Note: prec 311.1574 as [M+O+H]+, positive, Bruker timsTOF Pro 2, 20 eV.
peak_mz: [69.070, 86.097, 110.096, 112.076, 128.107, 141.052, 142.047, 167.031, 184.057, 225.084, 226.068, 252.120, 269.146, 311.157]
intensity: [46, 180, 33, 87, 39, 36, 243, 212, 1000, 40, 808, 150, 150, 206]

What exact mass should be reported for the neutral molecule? 294.1555. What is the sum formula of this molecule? C13H21F3N2O2. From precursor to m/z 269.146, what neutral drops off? C2H2O. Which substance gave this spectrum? 3-(pyrrolidine-1-carbonyl)-1-(3,3,3-trifluoropropyl)piperidin-3-ol. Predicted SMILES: C1CCN(CCC(F)(F)F)CC1(O)C(=O)N1CCCC1.
